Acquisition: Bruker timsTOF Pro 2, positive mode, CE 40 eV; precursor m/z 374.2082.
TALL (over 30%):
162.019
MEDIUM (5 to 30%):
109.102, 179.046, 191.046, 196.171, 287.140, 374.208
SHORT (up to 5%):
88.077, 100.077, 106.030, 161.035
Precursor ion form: [M+H]+. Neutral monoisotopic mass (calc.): 373.2002. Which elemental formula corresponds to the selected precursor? C20H28N3O4+. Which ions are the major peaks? 287.140 C16H19N2O3+; 196.171 C12H22NO+; 191.046 C9H7N2O3+; 179.046 C8H7N2O3+; 162.019 C8H4NO3+; 109.102 C8H13+; 106.030 C6H4NO+; 100.077 C5H10NO+. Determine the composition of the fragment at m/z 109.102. C8H13+. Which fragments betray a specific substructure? 100.077 = methylene-morpholinium. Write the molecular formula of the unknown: C20H27N3O4. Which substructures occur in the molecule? amide; tertiary amine; morpholine; furan. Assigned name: 5-(furan-2-yl)-N-({1-[(morpholin-4-yl)methyl]cyclohexyl}methyl)-1,3-oxazole-4-carboxamide. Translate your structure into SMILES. O=C(NCC1(CN2CCOCC2)CCCCC1)c1ncoc1-c1ccco1.
